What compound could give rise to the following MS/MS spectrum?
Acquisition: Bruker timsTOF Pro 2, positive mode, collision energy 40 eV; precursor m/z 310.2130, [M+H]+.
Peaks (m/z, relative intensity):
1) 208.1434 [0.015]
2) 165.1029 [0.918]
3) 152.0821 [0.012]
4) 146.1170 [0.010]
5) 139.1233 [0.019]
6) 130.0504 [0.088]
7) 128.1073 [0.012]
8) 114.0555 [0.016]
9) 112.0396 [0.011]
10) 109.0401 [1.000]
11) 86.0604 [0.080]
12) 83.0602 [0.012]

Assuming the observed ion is [M+H]+, M is 310.2130 - 1.0073 = 309.2057 Da.
Of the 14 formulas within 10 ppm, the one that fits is C16H27N3O3 (+1.6 ppm, RDBE 5).
Formulas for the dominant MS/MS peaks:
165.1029 C9H13N2O+, loss of C7H15NO2
109.0401 C5H5N2O+, loss of C11H23NO2
86.0604 C4H8NO+, loss of C12H20N2O2
Fragmentation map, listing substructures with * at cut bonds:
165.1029 *C(=O)c1cn(CCCC)nc1C
109.0401 *C(=O)c1cn(*)nc1C
86.0604 *C1COCCN1*
Match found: C16H27N3O3 / CCCCn1cc(C(=O)N2CCOCC2CC(C)O)c(C)n1
